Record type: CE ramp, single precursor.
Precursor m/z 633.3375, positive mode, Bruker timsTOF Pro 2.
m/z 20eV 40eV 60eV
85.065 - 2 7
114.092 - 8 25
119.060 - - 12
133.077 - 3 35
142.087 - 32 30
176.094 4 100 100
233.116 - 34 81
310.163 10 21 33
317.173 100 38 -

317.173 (C15H21N6O2+) dominates at low energy and 176.094 (C8H10N5+) at high energy.
1. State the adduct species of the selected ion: [2M+H]+
2. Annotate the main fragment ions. 317.173 C15H21N6O2+; 233.116 C10H13N6O+; 176.094 C8H10N5+; 142.087 C7H12NO2+; 133.077 C8H9N2+; 119.060 C7H7N2+; 114.092 C6H12NO+
3. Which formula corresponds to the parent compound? C15H20N6O2
4. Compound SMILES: Cn1nnnc1-c1cccc(NC(=O)CNC(=O)C(C)(C)C)c1
